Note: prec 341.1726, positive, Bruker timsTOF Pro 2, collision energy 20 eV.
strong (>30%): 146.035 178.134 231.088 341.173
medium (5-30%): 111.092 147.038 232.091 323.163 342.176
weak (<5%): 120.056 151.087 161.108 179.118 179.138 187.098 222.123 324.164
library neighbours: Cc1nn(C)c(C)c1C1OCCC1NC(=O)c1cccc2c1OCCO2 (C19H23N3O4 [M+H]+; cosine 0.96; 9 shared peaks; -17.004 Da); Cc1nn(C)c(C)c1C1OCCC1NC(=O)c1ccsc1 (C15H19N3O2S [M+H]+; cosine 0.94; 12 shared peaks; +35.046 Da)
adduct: [M+H]+
neutral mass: 340.1648
candidate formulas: C17H20N6O2 (+1.6 ppm), C12H21ClN10 (+4.1 ppm), C18H29O2PS (+8.0 ppm), C12H18F2N10 (-9.0 ppm), C15H30Cl2N2O2 (-9.1 ppm); 49 CHNOPSFCl formulas within 10 ppm
formula: C17H20N6O2
fragments: 323.163 C17H19N6O+, 231.088 C11H11N4O2+, 179.118 C10H15N2O+, 178.134 C10H16N3+, 161.108 C10H13N2+, 146.035 C7H4N3O+, 111.092 C6H11N2+
smiles: n1cccc2c(C(=O)NC3CCOC3c3c(C)nn(C)c3C)cnn12
